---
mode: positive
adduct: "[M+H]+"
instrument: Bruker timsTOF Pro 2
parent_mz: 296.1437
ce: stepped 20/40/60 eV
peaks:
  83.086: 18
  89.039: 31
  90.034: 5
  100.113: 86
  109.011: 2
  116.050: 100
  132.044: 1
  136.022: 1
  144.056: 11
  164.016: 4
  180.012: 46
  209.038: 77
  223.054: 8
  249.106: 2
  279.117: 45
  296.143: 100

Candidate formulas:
C14H21N3O2S (+3.3 ppm), C11H20ClF2N5 (-3.7 ppm), C16H19F2NO2 (-6.6 ppm); 23 CHNOPSFCl formulas within 10 ppm
Formula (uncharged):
C14H21N3O2S
Calculated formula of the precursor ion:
C14H22N3O2S+
Peak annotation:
209.038 C9H9N2O2S+; 116.050 C8H6N+; 100.113 C6H14N+
Determine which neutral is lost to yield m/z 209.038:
C5H13N
Anyone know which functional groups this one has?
primary amine; nitrile; sulfonamide; benzene ring
Annotation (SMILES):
CCCCC(CN)NS(=O)(=O)c1ccc(C#N)cc1C
